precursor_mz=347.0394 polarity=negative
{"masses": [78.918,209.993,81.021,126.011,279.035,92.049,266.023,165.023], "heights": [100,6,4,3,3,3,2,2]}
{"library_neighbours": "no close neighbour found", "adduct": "[M-H]-", "formula": "C16H17BrN2O2", "fragments": "209.993 C9H9BrN-; 81.021 C4H3NO-; 78.918 Br-", "diagnostic_ions": "78.918 = bromide", "name": "N-(6-bromo-2,3-dihydro-1H-inden-5-yl)-5-ethyl-3-methyl-1,2-oxazole-4-carboxamide", "smiles": "c1c(Br)c(NC(=O)c2c(C)noc2CC)cc2c1CCC2", "instrument": "Bruker timsTOF Pro 2", "collision_energy": "60 eV", "ccs": "175.2"}
